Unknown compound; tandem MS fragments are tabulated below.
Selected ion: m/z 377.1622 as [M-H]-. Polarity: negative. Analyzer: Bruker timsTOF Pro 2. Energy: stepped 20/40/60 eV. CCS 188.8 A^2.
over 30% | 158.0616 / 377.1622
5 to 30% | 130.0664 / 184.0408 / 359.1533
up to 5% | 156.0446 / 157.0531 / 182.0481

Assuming [M-H]-, what neutral mass results? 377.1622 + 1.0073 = 378.1695 Da.
Got 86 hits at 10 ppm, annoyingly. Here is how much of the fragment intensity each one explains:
C21H22N4O3 +0.8 ppm, 100%
C14H22N10OS -1.1 ppm, 100%
C18H23FN4O4 -2.3 ppm, 100%
C16H23ClN8O +3.0 ppm, 100%
Tied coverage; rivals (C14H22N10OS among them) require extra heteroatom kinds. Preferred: C21H22N4O3, +0.8 ppm, RDBE 13.
Going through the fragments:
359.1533 C21H19N4O2-, loss of water (H2O)
184.0408 C11H6NO2-, loss of C10H15N3O
182.0481 C11H6N2O-, loss of C10H15N2O2
158.0616 C10H8NO-, loss of C11H13N3O2
130.0664 C9H8N-, loss of C12H13N3O3
Fragments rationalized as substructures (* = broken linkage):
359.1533 *CCN(CC*)c1cc(CNC(=O)Cc2cc3ccccc3[nH]c2=O)ccn1
184.0408 *C(=O)Cc1cc2ccccc2[nH]c1=O
158.0616 *Cc1cc2ccccc2[nH]c1=O
Formula C21H22N4O3 - structure O=C(Cc1cc2ccccc2[nH]c1=O)NCc1ccnc(N2CCOCC2)c1.
